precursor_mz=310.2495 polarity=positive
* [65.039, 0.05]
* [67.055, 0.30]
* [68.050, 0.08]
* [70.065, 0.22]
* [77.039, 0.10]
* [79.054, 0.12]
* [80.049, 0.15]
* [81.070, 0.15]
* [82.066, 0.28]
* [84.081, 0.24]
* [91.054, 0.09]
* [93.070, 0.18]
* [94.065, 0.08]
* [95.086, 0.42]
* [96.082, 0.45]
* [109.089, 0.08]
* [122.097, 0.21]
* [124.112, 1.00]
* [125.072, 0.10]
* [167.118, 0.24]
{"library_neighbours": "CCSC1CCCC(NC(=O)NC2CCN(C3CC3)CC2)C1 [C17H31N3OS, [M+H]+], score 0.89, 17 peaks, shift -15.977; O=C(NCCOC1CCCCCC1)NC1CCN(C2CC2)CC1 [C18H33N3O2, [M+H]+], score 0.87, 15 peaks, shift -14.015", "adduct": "[M+H]+", "formula": "C17H31N3O2", "diagnostic_ions": "84.081 = tetrahydropyridinium (piperidine type)", "smiles": "COCCC1(CNC(=O)NC2CCN(C3CC3)CC2)CCC1", "instrument": "Bruker timsTOF Pro 2", "collision_energy": "60 eV", "ccs": "177.8"}
